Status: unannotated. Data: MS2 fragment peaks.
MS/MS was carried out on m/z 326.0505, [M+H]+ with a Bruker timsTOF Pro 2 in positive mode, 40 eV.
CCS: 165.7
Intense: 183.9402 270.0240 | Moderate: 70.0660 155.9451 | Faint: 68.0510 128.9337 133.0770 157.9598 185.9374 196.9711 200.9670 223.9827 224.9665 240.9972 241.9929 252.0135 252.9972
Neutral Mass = 325.0426
Diagnostic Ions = 70.0660 = pyrrolinium (proline/pyrrolidine immonium)
Formula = C13H16BrN3O2
Rdbe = 7
Smiles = CCC(=O)N1CCC(NC(=O)c2ccncc2Br)C1
